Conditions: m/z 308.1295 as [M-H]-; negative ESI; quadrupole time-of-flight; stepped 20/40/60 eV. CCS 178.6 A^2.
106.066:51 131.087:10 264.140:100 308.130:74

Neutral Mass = 309.1365
Formula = C19H19NO3
Fragments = 264.140 C18H18NO-, 131.087 C10H11-, 106.066 C7H8N-
Smiles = Cc1cccc(C2(C(=O)Nc3ccc(C)c(C(=O)O)c3)CC2)c1
